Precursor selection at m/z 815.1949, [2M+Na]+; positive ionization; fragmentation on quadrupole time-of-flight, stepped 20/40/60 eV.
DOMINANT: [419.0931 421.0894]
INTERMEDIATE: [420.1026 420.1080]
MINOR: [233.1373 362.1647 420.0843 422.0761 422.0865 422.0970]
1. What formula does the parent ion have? C34H42Cl2N8NaO6S2+
2. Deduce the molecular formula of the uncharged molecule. C17H21ClN4O3S
3. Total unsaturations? 9
4. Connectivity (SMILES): CCS(=O)(=O)NC1CCN(C(=O)c2cnn(-c3ccc(Cl)cc3)c2)CC1
